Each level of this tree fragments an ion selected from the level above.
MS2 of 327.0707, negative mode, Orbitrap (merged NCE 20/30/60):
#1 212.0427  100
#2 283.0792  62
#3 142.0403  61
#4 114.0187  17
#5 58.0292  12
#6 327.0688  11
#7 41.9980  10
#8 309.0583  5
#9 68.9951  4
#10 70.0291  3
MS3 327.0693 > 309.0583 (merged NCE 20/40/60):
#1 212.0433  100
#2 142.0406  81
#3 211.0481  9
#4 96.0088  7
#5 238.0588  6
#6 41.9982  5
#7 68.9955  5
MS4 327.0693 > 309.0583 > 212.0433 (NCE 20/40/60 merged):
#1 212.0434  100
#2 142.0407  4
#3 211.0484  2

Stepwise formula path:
C13H10F3N4O3- -(H2O)-> C13H8F3N4O2- -(C4H3NO2)-> C9H5F3N3-
adduct	[M-H]-
formula	C13H11F3N4O3
smiles	NC(=O)CC(Nc1nc(C(F)(F)F)nc2ccccc12)C(=O)O
